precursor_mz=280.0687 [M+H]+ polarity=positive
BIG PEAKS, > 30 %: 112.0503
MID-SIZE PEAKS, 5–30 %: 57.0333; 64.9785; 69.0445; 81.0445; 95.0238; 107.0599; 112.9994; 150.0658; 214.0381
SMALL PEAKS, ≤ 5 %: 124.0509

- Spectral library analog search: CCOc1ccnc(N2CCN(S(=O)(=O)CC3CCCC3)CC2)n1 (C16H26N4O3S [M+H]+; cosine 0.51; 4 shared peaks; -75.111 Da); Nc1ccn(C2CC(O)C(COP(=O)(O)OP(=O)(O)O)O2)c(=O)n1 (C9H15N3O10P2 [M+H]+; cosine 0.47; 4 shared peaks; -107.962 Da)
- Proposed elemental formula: C8H14N3O6P
- Formula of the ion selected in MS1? C8H15N3O6P+
- Major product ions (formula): 214.0381 C7H9N3O3P+; 112.9994 CH6O4P+; 112.0503 C4H6N3O+; 95.0238 C4H3N2O+; 81.0445 C4H5N2+; 69.0445 C3H5N2+; 64.9785 H2O2P+; 57.0333 C3H5O+
- What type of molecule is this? Pyrimidines and pyrimidine derivatives
- SMILES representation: OP(=O)(O)COC(CO)Cn1ccc(N)nc1=O
- Best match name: Cidofovir
- Instrument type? Orbitrap ID-X
- CE: NCE 60%
